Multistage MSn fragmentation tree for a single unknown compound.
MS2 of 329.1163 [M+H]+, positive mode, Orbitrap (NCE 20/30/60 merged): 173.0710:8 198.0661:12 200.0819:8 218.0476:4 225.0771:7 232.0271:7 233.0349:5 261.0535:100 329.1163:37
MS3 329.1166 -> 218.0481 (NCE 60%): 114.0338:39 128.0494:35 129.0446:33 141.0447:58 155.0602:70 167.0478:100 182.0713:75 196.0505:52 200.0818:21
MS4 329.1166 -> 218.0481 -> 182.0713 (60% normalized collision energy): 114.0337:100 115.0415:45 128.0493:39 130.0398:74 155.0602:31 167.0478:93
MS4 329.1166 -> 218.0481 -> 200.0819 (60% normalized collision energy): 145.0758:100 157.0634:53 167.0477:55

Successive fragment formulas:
C17H18ClN4O+ -(C6H9NO)-> C11H9ClN3+ -(ClH)-> C11H8N3+
Formula	C17H17ClN4O
Smiles	CN1C(=O)c2ccccc2N(C2CCCC2)c2nc(Cl)ncc21
